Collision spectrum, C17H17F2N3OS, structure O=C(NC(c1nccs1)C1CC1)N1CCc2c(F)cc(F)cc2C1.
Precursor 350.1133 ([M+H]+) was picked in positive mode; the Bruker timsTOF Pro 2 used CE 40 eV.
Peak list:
strong (above 30% of base peak)	138.038
medium (5-30%)	123.015,136.022,170.078 [C9H10F2N+]
weak (below 5%)	98.007,105.058,153.052 [C9H7F2+],196.058 [C10H8F2NO+]
Collision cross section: 180.7
